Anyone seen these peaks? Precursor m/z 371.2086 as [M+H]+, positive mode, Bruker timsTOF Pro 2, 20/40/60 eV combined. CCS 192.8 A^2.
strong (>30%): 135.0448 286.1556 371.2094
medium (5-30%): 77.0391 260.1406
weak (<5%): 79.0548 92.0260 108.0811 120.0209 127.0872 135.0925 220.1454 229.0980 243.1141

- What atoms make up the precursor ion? C20H27N4O3+
- How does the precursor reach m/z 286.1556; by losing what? C4H7NO
- Characteristic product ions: 77.0391 = phenyl
- Candidate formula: C20H26N4O3
- What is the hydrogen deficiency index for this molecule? 10
- Candidate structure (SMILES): COc1ccccc1-c1nc(C2CCN(C(C)C(=O)NC3CC3)CC2)no1
